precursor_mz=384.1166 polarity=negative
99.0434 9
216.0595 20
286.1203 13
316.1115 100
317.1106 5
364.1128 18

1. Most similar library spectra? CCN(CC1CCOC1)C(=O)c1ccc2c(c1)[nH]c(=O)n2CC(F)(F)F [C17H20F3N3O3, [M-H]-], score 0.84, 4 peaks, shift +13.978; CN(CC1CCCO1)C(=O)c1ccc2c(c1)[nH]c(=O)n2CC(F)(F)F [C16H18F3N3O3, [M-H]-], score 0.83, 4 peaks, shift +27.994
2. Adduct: [M-H]-
3. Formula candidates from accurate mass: C16H16FN9S (+1.4 ppm), C17H18F3N3O4 (-2.8 ppm), C12H25Cl2N7OS (+5.3 ppm); 121 CHNOPSFCl formulas within 10 ppm
4. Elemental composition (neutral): C17H18F3N3O4
5. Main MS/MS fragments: 364.1128 C17H16F2N3O4-
6. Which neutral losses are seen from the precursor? FH (hydrogen fluoride) to 364.1128
7. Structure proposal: FC(F)(F)Cn1c(=O)[nH]c2cc(C(=O)N3CCOC(C4(O)CC4)C3)ccc21
8. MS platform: Bruker timsTOF Pro 2
9. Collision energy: 40 eV
10. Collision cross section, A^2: 195.0
